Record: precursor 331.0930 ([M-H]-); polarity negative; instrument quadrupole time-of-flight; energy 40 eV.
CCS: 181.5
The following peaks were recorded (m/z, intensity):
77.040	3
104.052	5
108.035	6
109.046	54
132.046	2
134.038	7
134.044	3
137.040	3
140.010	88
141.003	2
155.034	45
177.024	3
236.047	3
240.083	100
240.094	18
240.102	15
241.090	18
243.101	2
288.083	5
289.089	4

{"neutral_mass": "332.0995", "precursor_ion": "C17H16FN2O2S-", "formula": "C17H17FN2O2S", "smiles": "c1(C(NC(=O)c2ccc(F)c(CSC)c2)C(N)=O)ccccc1"}
